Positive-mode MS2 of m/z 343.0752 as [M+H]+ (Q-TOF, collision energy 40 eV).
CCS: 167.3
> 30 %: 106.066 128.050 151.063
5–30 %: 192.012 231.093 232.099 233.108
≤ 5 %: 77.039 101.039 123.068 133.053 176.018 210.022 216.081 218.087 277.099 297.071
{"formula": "C17H14N2O4S", "smiles": "O=C(O)Cc1cccc(NS(=O)(=O)c2cccc3cccnc23)c1", "name": "2-[3-(quinoline-8-sulfonamido)phenyl]acetic acid"}
